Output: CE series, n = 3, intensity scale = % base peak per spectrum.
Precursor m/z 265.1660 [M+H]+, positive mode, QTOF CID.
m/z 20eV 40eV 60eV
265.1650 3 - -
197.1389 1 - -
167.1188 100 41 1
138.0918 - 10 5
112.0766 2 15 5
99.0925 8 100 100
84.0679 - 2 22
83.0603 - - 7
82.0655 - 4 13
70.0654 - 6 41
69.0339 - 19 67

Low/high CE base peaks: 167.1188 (C9H15N2O+) / 99.0925 (C5H11N2+).
fragments	167.1188 C9H15N2O+, 138.0918 C8H12NO+, 112.0766 C6H10NO+, 99.0925 C5H11N2+, 84.0679 C4H8N2+, 82.0655 C5H8N+, 70.0654 C4H8N+, 69.0339 C4H5O+
formula	C13H20N4O2
smiles	CCc1nnc(CN2CCN(C(=O)C3CC3)CC2)o1
name	1-cyclopropanecarbonyl-4-[(5-ethyl-1,3,4-oxadiazol-2-yl)methyl]piperazine
